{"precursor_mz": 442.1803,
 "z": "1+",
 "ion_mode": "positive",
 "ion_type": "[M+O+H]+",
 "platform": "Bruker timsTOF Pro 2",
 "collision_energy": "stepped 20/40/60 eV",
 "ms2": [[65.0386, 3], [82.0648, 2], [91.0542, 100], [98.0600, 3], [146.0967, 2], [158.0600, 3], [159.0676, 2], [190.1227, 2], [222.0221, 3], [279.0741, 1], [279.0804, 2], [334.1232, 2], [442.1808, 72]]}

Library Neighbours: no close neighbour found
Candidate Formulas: C18H30F3N3OS2 (-0.3 ppm), C31H23NO (+0.3 ppm), C23H27N3O3S (+1.9 ppm), C13H28FN9O2S2 (-2.4 ppm); 136 CHNOPSFCl formulas within 10 ppm
Formula: C23H27N3O3S
Groups: tertiary amine; sulfonamide; benzene ring; piperidine
Name: N-(1-benzylpiperidin-4-yl)-N-methyl-4-(2-methyl-1,3-oxazol-4-yl)benzene-1-sulfonamide
Smiles: Cc1nc(-c2ccc(S(=O)(=O)N(C)C3CCN(Cc4ccccc4)CC3)cc2)co1
